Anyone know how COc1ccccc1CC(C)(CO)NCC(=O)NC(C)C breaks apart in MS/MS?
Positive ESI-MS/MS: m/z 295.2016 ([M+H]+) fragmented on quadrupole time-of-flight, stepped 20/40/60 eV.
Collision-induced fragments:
91.0546 53 C7H7+
93.0703 5 C7H9+
109.0652 2 C7H9O+
117.1027 100 C5H13N2O+
121.0650 48 C8H9O+
161.0965 4 C11H13O+
295.2017 16 C16H27N2O3+
Ion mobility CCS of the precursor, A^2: 172.9
